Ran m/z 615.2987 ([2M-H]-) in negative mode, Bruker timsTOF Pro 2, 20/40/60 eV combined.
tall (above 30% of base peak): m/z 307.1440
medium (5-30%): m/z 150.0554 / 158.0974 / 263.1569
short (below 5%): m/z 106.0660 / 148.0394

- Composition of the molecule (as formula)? C19H20N2O2
- Functional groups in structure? carboxylic acid; secondary amine; benzene ring; indole
- Any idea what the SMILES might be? Cc1cc(C)c2cc(CNCc3ccc(C(=O)O)cc3)[nH]c2c1
